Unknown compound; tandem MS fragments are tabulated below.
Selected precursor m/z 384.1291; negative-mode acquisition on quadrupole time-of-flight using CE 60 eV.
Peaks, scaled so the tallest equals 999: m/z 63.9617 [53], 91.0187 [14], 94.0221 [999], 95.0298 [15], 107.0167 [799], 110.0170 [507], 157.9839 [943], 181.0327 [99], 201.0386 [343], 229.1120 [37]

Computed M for [M+HCOO]-: 384.1291 - 44.9982 = 339.1309
Taking C17H22FNO3S from the 51 candidates at 10 ppm (+1.3 ppm error, RDBE 7).
Peak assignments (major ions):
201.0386 C9H10FO2S-, loss of C9H13NO3
181.0327 C9H9O2S-, loss of C9H14FNO3
157.9839 C6H3FO2S-, loss of C12H20NO3
107.0167 C3H7O2S-, loss of C15H16FNO3
94.0221 C6H3F-, loss of C12H20NO5S
Fragment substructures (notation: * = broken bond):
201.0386 *c1cc(S(=O)(=O)C(C)C)ccc1F
181.0327 *c1ccc(S(=O)(=O)C(C)C)cc1*
157.9839 *c1cc(S(*)(=O)=O)ccc1F
107.0167 *S(=O)(=O)C(C)C
Everything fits N-[(cyclohex-3-en-1-yl)methyl]-2-fluoro-5-(propane-2-sulfonyl)benzamide, C17H22FNO3S, SMILES CC(C)S(=O)(=O)c1ccc(F)c(C(=O)NCC2CC=CCC2)c1.
